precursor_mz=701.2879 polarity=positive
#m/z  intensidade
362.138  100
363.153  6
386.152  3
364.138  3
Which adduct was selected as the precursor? [2M+Na]+. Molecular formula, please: C17H22FNO5. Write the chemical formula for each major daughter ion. 362.138 C17H22FNNaO5+. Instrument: Bruker timsTOF Pro 2. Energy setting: 40 eV. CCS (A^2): 246.2.
